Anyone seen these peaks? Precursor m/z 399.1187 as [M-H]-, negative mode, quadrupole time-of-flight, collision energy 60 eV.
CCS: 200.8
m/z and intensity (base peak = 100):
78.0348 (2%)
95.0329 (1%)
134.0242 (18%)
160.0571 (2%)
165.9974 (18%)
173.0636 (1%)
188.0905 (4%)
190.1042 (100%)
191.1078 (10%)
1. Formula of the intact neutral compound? C21H21FN2O3S
2. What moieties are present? amide; benzene ring; aryl fluoride
3. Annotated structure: CS(=O)c1ccc(NC(=O)C(=O)N2CC3(CCCC3)c3c(F)cccc32)cc1
4. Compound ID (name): 2-{4'-fluoro-1',2'-dihydrospiro[cyclopentane-1,3'-indol]-1'-yl}-N-(4-methanesulfinylphenyl)-2-oxoacetamide
